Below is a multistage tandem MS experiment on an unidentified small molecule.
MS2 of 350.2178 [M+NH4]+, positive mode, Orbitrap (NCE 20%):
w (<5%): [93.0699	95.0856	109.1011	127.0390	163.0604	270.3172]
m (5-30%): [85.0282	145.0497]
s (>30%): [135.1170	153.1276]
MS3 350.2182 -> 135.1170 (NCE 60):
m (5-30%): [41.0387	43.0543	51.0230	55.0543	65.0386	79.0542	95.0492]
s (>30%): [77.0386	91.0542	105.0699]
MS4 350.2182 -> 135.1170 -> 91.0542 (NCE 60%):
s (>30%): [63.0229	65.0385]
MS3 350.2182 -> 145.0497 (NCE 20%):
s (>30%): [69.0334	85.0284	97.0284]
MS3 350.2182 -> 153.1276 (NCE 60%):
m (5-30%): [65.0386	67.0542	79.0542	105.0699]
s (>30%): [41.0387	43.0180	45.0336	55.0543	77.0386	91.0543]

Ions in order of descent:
C16H32NO7+ -(C6H17NO7)-> C10H15+ -(C3H8)-> C7H7+
C16H32NO7+ -(C10H23NO3)-> C6H9O4+
C16H32NO7+ -(C6H15NO6)-> C10H17O+
formula	C16H28O7
smiles	CC(C)C1=CCC(C)(O)C(OC2OC(CO)C(O)C(O)C2O)C1
